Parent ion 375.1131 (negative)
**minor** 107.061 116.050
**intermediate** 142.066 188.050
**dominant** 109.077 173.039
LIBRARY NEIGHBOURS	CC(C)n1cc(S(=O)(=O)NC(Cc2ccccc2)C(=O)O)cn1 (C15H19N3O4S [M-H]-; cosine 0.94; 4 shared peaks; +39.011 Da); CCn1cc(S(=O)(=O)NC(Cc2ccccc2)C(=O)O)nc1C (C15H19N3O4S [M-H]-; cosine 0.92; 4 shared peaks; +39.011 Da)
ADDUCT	[M-H]-
CANDIDATE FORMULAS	C17H20N4O4S (-0.4 ppm), C9H22ClFN8O3S (-1.2 ppm), C14H18F2N4O6 (+2.5 ppm); 128 CHNOPSFCl formulas within 10 ppm
FORMULA	C17H20N4O4S
SMILES	Cc1nn(C)c(C)c1S(=O)(=O)NC(Cc1c[nH]c2ccccc12)C(=O)O
INSTRUMENT	Bruker timsTOF Pro 2
COLLISION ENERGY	40 eV
CCS	186.5
